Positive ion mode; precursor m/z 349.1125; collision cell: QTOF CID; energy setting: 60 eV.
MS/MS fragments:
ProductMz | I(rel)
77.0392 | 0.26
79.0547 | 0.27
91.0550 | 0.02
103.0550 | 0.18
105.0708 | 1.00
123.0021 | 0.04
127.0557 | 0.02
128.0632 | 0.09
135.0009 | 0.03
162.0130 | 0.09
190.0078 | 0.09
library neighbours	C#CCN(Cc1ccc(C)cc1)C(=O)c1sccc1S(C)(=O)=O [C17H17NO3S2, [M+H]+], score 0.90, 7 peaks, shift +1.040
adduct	[M+H]+
neutral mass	348.1045
formula	C19H16N4OS
fragments	105.0708 C8H9+, 79.0547 C6H7+, 77.0392 C6H5+
diagnostic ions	77.0392 = phenyl
smiles	c1cc(CN(CC#C)C(=O)c2csc(-c3cnccn3)n2)ccc1C
